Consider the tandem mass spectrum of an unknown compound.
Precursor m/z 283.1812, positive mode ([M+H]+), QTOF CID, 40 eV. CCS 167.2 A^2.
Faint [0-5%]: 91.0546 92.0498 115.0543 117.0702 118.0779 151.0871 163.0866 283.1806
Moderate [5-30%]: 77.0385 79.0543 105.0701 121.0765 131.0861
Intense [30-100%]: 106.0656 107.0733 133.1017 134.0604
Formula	C18H22N2O
Smiles	Cc1cc(C)cc(CCNC(=O)Cc2ccc(C)nc2)c1
